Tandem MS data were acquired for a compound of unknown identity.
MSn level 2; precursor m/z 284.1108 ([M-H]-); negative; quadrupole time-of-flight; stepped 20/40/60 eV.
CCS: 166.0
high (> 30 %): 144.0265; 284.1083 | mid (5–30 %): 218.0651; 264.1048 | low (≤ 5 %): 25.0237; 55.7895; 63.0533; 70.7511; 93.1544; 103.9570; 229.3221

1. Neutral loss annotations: FH (hydrogen fluoride) to 264.1048
2. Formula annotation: C14H17F2NO3
3. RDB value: 6
4. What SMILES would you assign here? Oc1ccc(CN2CCOC3(CCOC3)C2)c(F)c1F
